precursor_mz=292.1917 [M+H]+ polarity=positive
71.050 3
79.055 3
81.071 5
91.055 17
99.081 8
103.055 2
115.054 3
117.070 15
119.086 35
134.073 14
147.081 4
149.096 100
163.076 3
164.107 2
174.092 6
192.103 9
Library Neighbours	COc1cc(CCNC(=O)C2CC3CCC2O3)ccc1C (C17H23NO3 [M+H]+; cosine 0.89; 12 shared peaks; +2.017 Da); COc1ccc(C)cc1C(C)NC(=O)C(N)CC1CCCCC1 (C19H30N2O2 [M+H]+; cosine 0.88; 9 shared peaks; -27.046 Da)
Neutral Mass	291.1834
Formula	C17H25NO3
Precursor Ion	C17H26NO3+
Diagnostic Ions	91.055 = benzyl/tropylium
Smiles	COc1cc(CCNC(=O)C2CCCOC2C)ccc1C
Instrument	Bruker timsTOF Pro 2
Collision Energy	40 eV
